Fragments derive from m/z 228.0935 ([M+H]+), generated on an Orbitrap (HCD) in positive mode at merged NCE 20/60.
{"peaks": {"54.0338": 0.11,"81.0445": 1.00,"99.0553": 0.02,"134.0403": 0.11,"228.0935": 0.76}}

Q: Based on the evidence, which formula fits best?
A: C13H10FN3
Q: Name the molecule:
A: osilodrostat
Q: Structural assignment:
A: N#Cc1ccc(C2CCc3cncn32)c(F)c1
